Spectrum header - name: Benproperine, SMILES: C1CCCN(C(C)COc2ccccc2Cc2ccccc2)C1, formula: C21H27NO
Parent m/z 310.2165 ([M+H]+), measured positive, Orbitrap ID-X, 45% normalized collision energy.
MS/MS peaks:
58.065 [5] [C3H8N+] 69.069 [8] [C5H9+] 70.065 [4] [C4H8N+] 84.080 [32] [C5H10N+] 85.088 [19] [C5H11N+] 86.096 [22] [C5H12N+] 91.054 [46] [C7H7+] 107.049 [11] [C7H7O+] 119.085 [7] [C9H11+] 126.127 [100] [C8H16N+] 183.080 [5] [C13H11O+] 310.216 [4] [C21H28NO+]
